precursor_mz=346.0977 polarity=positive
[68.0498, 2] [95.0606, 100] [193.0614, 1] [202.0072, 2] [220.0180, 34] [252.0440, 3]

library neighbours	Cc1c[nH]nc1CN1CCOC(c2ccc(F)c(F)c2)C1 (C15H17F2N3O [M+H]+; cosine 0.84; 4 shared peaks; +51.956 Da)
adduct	[M+H]+
neutral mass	345.0896
formula	C15H15N5O3S
fragments	220.0180 C9H6N3O2S+, 95.0606 C5H7N2+
groups	ester; methoxy; thioether; pyridine; pyrazole; pyrimidine
smiles	COC(=O)c1cc(C)nc2nc(SCCc3cn[nH]c3)[nH]c(=O)c12
instrument	Bruker timsTOF Pro 2
collision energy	40 eV
ccs	175.5
